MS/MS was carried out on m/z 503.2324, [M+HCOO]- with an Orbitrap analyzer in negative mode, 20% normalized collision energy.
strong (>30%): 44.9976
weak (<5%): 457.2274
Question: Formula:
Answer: C24H34N4O3S
Question: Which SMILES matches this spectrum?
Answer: Cc1nn(-c2ccccc2)c(C)c1S(=O)(=O)N1CCC(C(=O)NC2CCCCCC2)CC1
